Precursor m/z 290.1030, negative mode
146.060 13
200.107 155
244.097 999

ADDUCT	[M+HCOO]-
CANDIDATE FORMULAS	C12H17F2NS (-0.7 ppm), C14H15NO3 (-1.6 ppm), C6H17ClFN5O2 (-2.8 ppm); 8 CHNOPSFCl formulas within 5 ppm
FORMULA	C14H15NO3
FRAGMENTS	244.097 C14H14NO3-; 200.107 C13H14NO-
SMILES	O=C(O)c1cccc(C(=O)NC2CC=CCC2)c1
INSTRUMENT	Orbitrap ID-X
COLLISION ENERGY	stepped or merged NCE 15/20/60
